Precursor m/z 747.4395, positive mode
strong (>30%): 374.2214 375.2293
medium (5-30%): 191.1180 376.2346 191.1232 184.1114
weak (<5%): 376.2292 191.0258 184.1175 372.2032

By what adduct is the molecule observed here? [2M+H]+
Molecular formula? C24H27N3O
Note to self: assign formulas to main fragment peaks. 374.2214 C24H28N3O+; 191.1180 C11H15N2O+; 184.1114 C13H14N+
Elucidated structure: Cc1[nH]c2ccccc2c1C1=CCN(Cc2cccc(C(=O)N(C)C)c2)CC1
Instrument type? Bruker timsTOF Pro 2
Energy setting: 20 eV
Collision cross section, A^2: 274.6
